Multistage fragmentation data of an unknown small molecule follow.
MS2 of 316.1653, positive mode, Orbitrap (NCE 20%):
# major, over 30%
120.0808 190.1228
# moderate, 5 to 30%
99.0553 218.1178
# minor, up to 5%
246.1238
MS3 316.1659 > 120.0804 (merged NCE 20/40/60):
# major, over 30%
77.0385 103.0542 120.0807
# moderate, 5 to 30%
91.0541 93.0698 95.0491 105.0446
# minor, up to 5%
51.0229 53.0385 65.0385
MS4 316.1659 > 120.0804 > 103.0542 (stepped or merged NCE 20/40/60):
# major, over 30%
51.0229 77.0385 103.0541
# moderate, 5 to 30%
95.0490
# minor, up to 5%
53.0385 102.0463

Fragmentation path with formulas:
C17H22N3O3+ -(C9H12N2O3)-> C8H10N+ -(H3N)-> C8H7+
Q: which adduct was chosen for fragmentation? [M+H]+
Which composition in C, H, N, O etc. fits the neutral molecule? C17H21N3O3
Tentative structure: c1cccc(CC(NC(=O)C(C)C)C(=O)Nc2cc(C)on2)c1
